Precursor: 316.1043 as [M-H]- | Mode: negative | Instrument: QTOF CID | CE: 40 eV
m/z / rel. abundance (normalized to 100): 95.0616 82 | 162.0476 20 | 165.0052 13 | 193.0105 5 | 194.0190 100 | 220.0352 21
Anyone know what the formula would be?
C15H16FN5S
Predicted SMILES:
Fc1ccccc1-c1nnc(SCCn2nc(C)cc2C)[nH]1
Q: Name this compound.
3-{[2-(3,5-dimethyl-1H-pyrazol-1-yl)ethyl]sulfanyl}-5-(2-fluorophenyl)-4H-1,2,4-triazole
